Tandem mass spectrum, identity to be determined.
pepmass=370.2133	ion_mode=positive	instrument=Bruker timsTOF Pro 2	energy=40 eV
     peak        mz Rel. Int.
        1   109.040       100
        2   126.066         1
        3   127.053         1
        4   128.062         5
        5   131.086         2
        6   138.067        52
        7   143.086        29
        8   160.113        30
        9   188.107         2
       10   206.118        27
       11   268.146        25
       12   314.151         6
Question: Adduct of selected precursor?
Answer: [M+H]+
Question: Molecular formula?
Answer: C21H27N3O3
Question: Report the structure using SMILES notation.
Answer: n1c(C(=O)N2CCC(C(=O)O)(c3ccccc3)CC2)cc(C)n1C(C)(C)C
